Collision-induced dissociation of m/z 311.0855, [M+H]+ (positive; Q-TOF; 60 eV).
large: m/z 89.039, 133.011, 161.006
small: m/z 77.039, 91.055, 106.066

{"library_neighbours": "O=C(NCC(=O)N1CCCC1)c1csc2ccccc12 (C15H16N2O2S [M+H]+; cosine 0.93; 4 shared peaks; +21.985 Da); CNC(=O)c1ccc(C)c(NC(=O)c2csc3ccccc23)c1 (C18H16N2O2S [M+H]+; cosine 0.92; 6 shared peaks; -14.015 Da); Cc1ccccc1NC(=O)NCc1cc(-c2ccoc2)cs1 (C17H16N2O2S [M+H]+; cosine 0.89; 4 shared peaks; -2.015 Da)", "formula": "C17H14N2O2S", "diagnostic_ions": "77.039 = phenyl", "smiles": "Cc1ccc(C(N)=O)cc1NC(=O)c1csc2ccccc12", "name": "N-(5-carbamoyl-2-methylphenyl)-1-benzothiophene-3-carboxamide"}
